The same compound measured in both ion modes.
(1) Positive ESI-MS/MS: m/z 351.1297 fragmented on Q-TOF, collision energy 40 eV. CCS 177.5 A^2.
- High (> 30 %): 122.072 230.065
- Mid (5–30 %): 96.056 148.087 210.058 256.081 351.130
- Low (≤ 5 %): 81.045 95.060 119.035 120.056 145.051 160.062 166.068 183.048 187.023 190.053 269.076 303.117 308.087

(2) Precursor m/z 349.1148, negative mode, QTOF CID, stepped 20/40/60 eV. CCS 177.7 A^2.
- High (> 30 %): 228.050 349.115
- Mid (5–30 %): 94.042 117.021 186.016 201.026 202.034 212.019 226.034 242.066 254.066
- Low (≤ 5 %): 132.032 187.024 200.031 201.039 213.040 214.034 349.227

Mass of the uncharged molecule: 350.1224 from 351.1297 as [M+H]+, 350.1221 from 349.1148 as [M-H]-.
1. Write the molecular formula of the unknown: C14H13F3N8
2. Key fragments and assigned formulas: from the [M-H]- precursor, 254.066 C10H7F3N5-, 228.050 C8H5F3N5-, 212.019 C7HF3N5-, 117.021 C5HN4-, 94.042 C4H4N3-
3. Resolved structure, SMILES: FC(F)(F)c1nc(N2CCN(c3cccnn3)CC2)c2nc[nH]c2n1
